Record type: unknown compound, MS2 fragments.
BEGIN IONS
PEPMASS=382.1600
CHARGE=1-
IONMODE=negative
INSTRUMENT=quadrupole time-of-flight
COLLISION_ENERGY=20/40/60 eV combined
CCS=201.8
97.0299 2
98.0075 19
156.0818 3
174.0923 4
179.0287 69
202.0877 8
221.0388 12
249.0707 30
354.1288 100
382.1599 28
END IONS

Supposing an [M-H]- ion, M works out to 382.1600 + 1.0073 = 383.1673 Da.
At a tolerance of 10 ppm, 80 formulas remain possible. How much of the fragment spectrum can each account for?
C12H27FN7O2PS +1.1 ppm, 99%
C21H25N3O2S +1.4 ppm, 100%
C18H26FN3O3S -1.6 ppm, 100%
Coverage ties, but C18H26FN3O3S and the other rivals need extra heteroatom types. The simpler C21H25N3O2S is right (+1.4 ppm; RDBE 11).
Sub-formulas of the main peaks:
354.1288 C19H20N3O2S-, loss of ethylene (C2H4)
221.0388 C10H9N2O2S-, loss of C11H15N
202.0877 C12H12NO2-, loss of C9H12N2S
179.0287 C8H7N2OS-, loss of C13H17NO
174.0923 C11H12NO-, loss of C10H12N2OS
98.0075 C4H4NS-, loss of C17H20N2O2
Fragment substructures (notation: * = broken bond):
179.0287 *C(=O)NC1(c2nc(*)cs2)CCC1
98.0075 *c1nc(C)cs1
It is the C21H25N3O2S compound drawn as Cc1csc(C2(NC(=O)C3CC(=O)N(c4cccc(C)c4C)C3)CCC2)n1.
